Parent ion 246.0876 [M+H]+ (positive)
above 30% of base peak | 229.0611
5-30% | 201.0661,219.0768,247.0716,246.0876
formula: C12H11N3O3
fragments: 229.0611 C12H9N2O3+, 201.0661 C11H9N2O2+
class: Bipyridines and oligopyridines
smiles: COc1cc(C(N)=O)nc(-c2ccccn2)c1O
name: Dipyrimicin B
instrument: Orbitrap ID-X
collision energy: NCE 20
